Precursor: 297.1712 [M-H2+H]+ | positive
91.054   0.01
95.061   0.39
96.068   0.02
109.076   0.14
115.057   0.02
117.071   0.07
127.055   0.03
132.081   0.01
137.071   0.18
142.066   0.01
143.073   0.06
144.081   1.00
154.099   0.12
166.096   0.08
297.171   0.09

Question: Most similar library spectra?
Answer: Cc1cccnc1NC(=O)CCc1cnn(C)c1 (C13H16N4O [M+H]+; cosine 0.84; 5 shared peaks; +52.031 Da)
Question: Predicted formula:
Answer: C17H22N4O
Question: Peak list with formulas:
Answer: 144.081 C10H10N+; 137.071 C7H9N2O+; 95.061 C5H7N2+
Question: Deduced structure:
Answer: Cc1cccc(NC2CCN(C(=O)Cn3cccn3)CC2)c1
Question: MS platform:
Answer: Bruker timsTOF Pro 2
Question: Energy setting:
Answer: 40 eV
Question: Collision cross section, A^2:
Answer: 161.0
